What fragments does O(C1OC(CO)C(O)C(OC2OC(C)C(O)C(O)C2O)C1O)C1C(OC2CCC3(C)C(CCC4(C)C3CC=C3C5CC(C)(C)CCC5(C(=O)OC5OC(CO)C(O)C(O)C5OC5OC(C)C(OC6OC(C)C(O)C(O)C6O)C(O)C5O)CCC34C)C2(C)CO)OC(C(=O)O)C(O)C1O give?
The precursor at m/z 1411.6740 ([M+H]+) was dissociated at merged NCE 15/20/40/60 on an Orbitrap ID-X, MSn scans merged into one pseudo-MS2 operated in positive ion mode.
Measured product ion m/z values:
Intermediate, 5–30 %: 71.0491 83.0491 93.0698 107.0854 111.0439 257.1023
Dominant, > 30 %: 85.0283 129.0546 149.1324 205.1951 239.0908 243.1221 293.1235 309.1181 437.3428 455.3520
